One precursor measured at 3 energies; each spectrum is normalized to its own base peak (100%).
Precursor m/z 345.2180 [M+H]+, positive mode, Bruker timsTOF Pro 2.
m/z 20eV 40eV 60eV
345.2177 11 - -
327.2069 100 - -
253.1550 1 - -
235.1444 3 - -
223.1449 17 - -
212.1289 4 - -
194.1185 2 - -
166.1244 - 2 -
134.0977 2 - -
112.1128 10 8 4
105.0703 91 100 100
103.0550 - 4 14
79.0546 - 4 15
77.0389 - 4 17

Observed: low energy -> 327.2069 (C20H27N2O2+) base peak; high energy -> 105.0703 (C8H9+) base peak.
{"fragments": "327.2069 C20H27N2O2+; 223.1449 C12H19N2O2+; 112.1128 C7H14N+; 105.0703 C8H9+; 103.0550 C8H7+; 79.0546 C6H7+; 77.0389 C6H5+", "formula": "C20H28N2O3", "smiles": "Cc1ccc(CN2CC(C(=O)N(CC(C)(C)O)C3CC3)CC2=O)cc1"}
